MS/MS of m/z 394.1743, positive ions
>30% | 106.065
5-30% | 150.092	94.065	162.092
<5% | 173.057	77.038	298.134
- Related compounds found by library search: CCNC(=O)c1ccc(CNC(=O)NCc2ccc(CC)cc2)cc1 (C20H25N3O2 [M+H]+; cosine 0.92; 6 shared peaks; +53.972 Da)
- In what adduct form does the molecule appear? [M+H]+
- Give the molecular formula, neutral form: C20H22F3N3O2
- Which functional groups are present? amide; urea; benzene ring; trifluoromethyl
- Predicted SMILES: CCNC(=O)c1ccc(CNC(=O)NC(C)c2ccc(C(F)(F)F)cc2)cc1
- Which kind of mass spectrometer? Bruker timsTOF Pro 2
- CE: 40 eV
- Collision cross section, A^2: 194.0
